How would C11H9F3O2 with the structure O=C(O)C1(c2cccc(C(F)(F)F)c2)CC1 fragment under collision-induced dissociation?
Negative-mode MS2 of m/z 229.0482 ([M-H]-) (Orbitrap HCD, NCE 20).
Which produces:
Intense (30-100%): 185.0576 [C10H8F3-] 187.0369 [C9H6F3O-] | Moderate (5-30%): 41.0029 [C2HO-] 145.0265 [C7H4F3-] 171.0420 [C9H6F3-] 229.0474 [C11H8F3O2-]
